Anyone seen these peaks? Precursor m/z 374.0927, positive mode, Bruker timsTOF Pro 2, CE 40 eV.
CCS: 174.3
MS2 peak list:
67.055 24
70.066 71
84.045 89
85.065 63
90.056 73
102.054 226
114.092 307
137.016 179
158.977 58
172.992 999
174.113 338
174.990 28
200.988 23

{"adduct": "[M+H]+", "candidate_formulas": "C14H22Cl2FNO5 (-1.3 ppm), C17H21Cl2NO4 (+1.8 ppm), C11H16ClN9O2S (+4.8 ppm), C17H8FN9O (+4.9 ppm), C12H17FN7O2PS (-8.5 ppm); 134 CHNOPSFCl formulas within 10 ppm", "formula": "C17H21Cl2NO4", "fragments": "174.113 C8H16NO3+; 172.992 C8H7Cl2+; 137.016 C8H6Cl+; 114.092 C6H12NO+; 102.054 C4H8NO2+", "smiles": "O=C(O)CCN(C(=O)CCc1cccc(Cl)c1Cl)C1CCOCC1"}
